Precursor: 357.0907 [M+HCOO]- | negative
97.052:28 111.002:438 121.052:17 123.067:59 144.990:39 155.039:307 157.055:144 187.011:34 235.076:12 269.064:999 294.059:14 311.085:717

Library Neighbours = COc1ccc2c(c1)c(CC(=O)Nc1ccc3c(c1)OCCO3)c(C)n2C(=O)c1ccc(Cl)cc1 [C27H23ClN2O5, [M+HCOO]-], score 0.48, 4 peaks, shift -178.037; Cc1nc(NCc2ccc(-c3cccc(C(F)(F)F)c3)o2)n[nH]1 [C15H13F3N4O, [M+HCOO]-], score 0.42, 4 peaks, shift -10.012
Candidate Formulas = C9H17F5N2O2S (-1.9 ppm), C10H13FN8OS (+2.5 ppm), C10H16N8S2 (-4.6 ppm); 30 CHNOPSFCl formulas within 5 ppm
Formula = C10H16N8S2
Fragments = 311.085 C10H15N8S2-, 269.064 C9H13N6S2-, 187.011 C5H7N4S2-, 157.055 C5H9N4S-, 155.039 C5H7N4S-, 123.067 C5H7N4-, 111.002 C4H3N2S-
Neutral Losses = CH2O2 (formic acid from the adduct) to 311.085
Class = Organoheterocyclic compounds > Azoles > Thiazoles
Groups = nitrile, guanidine, thioether, thiazole
Smiles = CN=C(NC#N)NCCSCc1csc(N=C(N)N)n1
Name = Tiotidine
Instrument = Orbitrap ID-X
Collision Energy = 20% (normalized)
